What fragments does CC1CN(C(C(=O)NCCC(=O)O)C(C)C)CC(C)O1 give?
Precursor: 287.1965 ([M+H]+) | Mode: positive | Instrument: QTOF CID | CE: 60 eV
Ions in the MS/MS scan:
68.050	83	C4H6N+
70.066	77	C4H8N+
84.081	78	C5H10N+
86.097	91	C5H12N+
94.065	83	C6H8N+
96.081	528	C6H10N+
98.097	144	C6H12N+
112.113	285	C7H14N+
114.092	738	C6H12NO+
140.108	328	C8H14NO+
155.132	148	C9H17NO+
170.155	999	C10H20NO+
Ion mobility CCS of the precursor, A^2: 169.8
